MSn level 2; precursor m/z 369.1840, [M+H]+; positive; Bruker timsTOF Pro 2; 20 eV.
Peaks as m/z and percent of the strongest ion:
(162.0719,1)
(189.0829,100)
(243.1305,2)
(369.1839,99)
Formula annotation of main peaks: 189.0829 C11H10FN2+. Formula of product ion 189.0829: C11H10FN2+. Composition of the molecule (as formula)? C19H21FN6O. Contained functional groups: amide, benzene ring, pyrazole, aryl fluoride. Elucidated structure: Cn1cnc(C(=O)N2Cc3cnn(-c4ccc(F)cc4)c3CC(C)(C)C2)n1.
